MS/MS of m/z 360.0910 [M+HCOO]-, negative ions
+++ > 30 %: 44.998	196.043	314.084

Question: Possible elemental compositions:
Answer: C15H19F2NS2 (+0.3 ppm), C17H17NO3S (-0.4 ppm), C15H11F2N5O (-1.2 ppm); 25 CHNOPSFCl formulas within 5 ppm
Question: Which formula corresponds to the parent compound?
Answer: C17H17NO3S
Question: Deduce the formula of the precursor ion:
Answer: C18H18NO5S-
Question: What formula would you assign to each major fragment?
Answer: 314.084 C17H16NO3S-
Question: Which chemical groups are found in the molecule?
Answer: amide, alcohol, benzene ring, furan, thiophene
Question: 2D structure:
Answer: CC(O)(CNC(=O)Cc1ccsc1)c1cc2ccccc2o1
Question: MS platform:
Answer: Orbitrap ID-X
Question: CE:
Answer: NCE 15%
